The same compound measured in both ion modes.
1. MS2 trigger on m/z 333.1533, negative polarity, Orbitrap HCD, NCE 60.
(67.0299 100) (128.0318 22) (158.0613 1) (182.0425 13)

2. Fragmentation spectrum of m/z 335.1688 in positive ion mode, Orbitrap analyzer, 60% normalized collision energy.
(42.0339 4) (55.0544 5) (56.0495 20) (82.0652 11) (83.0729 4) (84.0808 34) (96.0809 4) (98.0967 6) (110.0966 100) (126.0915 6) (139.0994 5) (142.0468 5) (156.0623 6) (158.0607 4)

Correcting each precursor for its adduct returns 334.1606 from 333.1533 as [M-H]-, 334.1615 from 335.1688 as [M+H]+.
1. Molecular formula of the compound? C17H20F2N4O
2. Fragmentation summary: from the [M+H]+ precursor, 126.0915 C7H12NO+, 110.0966 C7H12N+, 84.0808 C5H10N+, 82.0652 C5H8N+, 56.0495 C3H6N+
3. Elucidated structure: CC(C(=O)Nc1ccc(F)c(F)c1)N1CCCC(n2cccn2)C1
